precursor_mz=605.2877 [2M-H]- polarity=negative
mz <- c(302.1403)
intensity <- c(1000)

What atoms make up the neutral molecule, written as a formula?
C17H21NO4
Exercise: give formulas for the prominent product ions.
302.1403 C17H20NO4-
Instrument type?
Bruker timsTOF Pro 2
CE:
20 eV
CCS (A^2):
247.6
